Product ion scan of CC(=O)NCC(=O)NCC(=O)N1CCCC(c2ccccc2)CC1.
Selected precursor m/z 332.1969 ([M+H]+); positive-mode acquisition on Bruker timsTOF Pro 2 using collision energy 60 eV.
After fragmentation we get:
strong (>30%): 91.055 117.071 131.086 176.144
medium (5-30%): 98.098 100.040 105.070 115.055 129.071
weak (<5%): 83.061 116.061 145.102
Ion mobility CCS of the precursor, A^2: 178.4
